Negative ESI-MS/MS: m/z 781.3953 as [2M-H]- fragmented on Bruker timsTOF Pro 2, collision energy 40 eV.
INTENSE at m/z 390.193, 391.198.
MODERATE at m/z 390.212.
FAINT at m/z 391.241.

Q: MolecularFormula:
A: C22H25N5O2
